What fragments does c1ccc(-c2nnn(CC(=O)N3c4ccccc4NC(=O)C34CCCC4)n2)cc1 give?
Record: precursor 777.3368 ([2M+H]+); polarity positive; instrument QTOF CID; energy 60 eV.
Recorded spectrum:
peaks <- data.frame(Mz = c(95.049, 104.050, 131.061, 135.056, 185.107, 197.108, 201.102, 202.134, 203.119, 212.118, 230.129, 249.114, 258.124, 333.170, 361.166),
  intensity = c(58, 40, 100, 20, 24, 23, 43, 29, 34, 68, 40, 50, 31, 43, 44))
CCS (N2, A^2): 266.3
